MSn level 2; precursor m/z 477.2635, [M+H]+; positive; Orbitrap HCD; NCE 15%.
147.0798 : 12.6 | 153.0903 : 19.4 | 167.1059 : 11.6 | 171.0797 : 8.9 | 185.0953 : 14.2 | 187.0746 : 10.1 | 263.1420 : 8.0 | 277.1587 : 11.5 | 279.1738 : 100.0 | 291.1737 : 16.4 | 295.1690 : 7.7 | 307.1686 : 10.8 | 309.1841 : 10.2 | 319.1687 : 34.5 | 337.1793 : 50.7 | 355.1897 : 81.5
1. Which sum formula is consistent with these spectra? C27H37FO6
2. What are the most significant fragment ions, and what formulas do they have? 355.1897 C22H27O4+; 337.1793 C22H25O3+; 319.1687 C22H23O2+; 185.0953 C13H13O+; 153.0903 C9H13O2+
3. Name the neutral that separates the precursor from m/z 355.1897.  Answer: C5H11FO2
4. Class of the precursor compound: Lipids and lipid-like molecules > Steroids and steroid derivatives > Hydroxysteroids
5. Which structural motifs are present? ester; ketone; alcohol; steroid-type tetracycle
6. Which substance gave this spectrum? Betamethasone valerate
7. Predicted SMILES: CCCCC(=O)OC1(C(=O)CO)C(C)CC2C3CCC4=CC(=O)C=CC4(C)C3(F)C(O)CC21C
